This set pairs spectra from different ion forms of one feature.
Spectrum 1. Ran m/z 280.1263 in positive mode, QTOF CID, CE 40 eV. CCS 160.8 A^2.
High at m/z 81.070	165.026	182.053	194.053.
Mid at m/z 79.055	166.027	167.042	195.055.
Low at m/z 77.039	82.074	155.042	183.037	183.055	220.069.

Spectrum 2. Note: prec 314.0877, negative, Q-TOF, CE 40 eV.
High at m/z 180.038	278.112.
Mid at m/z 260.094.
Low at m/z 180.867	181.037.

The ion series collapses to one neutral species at 279.1190 from 280.1263 as [M+H]+, 279.1183 from 314.0877 as [M+Cl]-.
{"formula": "C14H15F2N3O", "fragments": "from the [M+Cl]- precursor, 278.112 C14H14F2N3O-, 180.038 C8H4F2N3-", "smiles": "c1c(F)c(F)cc2nc(NCC3CCCC3O)cnc12"}
